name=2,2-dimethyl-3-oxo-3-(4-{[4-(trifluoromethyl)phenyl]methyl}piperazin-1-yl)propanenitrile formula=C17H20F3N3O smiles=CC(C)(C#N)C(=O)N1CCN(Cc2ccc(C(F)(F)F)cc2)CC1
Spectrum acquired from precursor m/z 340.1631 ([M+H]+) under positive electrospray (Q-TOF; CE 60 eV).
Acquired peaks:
+++, >30%	159.0423 [C8H6F3+] 109.0455
++, 5-30%	119.0298 139.0361
+, <5%	83.0297 99.0235 147.0366 84.0682 [C4H8N2+]
CCS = 183.5
